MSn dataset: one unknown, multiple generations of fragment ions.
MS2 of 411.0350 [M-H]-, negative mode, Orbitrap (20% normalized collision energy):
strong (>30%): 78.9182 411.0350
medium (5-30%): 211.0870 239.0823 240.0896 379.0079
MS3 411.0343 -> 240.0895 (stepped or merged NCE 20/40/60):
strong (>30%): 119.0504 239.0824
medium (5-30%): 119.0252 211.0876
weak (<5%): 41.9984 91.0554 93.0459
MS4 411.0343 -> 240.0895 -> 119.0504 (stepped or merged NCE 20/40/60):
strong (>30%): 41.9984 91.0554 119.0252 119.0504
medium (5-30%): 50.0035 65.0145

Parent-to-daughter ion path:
C20H16BrN2O3- -(C6H4BrO)-> C14H12N2O2- -(C6H5N2O)-> C8H7O-
FORMULA	C20H17BrN2O3
SMILES	COc1ccc(C(=O)Nc2cccnc2)cc1COc1ccccc1Br
NAME	3-[(2-bromophenoxy)methyl]-4-methoxy-N-(3-pyridinyl)benzamide
